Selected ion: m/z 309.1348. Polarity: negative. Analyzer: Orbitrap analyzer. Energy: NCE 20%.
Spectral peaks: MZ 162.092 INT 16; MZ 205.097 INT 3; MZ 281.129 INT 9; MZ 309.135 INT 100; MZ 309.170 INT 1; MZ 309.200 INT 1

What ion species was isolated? [M-H]-
Assigned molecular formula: C17H18N4O2
Exercise: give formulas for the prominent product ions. 162.092 C10H12NO-
Which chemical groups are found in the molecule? amide; benzene ring; pyridine
Canonical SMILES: CCCC(=O)Nc1ccc(C(=O)NN=Cc2cccnc2)cc1
